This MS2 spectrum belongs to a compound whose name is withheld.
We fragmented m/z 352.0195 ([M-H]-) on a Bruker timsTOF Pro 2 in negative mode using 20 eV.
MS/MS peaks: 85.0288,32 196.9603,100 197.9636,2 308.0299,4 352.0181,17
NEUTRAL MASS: 353.0263
FORMULA: C15H16BrNO4
RDBE: 8
SMILES: O=C(O)C1(C(=O)N2CCOC(c3ccc(Br)cc3)C2)CC1
